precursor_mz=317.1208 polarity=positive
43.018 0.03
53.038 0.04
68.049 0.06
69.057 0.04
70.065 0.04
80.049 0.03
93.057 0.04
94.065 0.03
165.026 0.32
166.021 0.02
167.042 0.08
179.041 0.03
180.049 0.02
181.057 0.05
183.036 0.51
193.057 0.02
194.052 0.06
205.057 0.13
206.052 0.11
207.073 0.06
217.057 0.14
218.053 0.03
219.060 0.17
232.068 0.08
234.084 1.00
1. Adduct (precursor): [M+H]+
2. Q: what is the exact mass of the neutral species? 316.1136
3. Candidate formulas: C16H14F2N4O (-0.1 ppm), C16H22F2S2 (+1.3 ppm), C11H20N6OS2 (-1.5 ppm), C11H26ClN2O2PS (-1.9 ppm), C11H12N10O2 (-3.0 ppm); 28 CHNOPSFCl formulas within 5 ppm
4. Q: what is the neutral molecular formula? C16H14F2N4O
5. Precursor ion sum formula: C16H15F2N4O+
6. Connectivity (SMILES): Cc1cc(C2CCCN2c2cnc3cc(F)c(F)cc3n2)no1
7. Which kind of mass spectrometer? Orbitrap ID-X
8. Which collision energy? 60% (normalized)
